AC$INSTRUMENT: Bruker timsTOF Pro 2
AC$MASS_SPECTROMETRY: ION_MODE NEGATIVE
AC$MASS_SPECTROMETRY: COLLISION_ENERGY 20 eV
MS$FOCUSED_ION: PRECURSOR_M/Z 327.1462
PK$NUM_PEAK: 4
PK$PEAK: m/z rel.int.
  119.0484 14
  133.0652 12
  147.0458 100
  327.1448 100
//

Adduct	[M-H]-
Formula	C17H20N4O3
Precursor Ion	C17H19N4O3-
Groups	amide; benzene ring; pyrazole
Smiles	c1c(NC(=O)C2COc3ccccc3C2)cnn1CC(=O)N(C)C
